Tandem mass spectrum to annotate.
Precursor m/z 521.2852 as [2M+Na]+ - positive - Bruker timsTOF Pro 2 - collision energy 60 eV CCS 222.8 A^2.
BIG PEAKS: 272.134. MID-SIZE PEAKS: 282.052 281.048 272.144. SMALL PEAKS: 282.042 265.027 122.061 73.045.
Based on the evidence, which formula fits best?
C13H19N3O2
SMILES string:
CCc1[nH]ccc1C(=O)N1CCNC(=O)CC1C
